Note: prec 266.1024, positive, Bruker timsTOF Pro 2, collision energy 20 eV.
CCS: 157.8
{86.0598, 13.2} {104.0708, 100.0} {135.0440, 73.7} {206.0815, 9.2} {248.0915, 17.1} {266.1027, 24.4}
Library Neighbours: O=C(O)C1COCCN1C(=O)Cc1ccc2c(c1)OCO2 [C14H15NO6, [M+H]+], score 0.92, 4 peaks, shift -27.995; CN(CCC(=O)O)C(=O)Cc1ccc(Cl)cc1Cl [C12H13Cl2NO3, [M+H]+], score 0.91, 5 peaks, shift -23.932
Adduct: [M+H]+
Candidate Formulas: C13H15NO5 (+0.4 ppm), C10H16FNO6 (-3.9 ppm), C8H15F4NO4 (+5.3 ppm), C8H16ClF4N3 (-6.7 ppm); 16 CHNOPSFCl formulas within 10 ppm
Formula: C13H15NO5
Fragments: 248.0915 C13H14NO4+, 135.0440 C8H7O2+, 104.0708 C4H10NO2+
Smiles: CN(CCC(=O)O)C(=O)Cc1ccc2c(c1)OCO2
Name: 3-[2-(1,3-dioxaindan-5-yl)-N-methylacetamido]propanoic acid
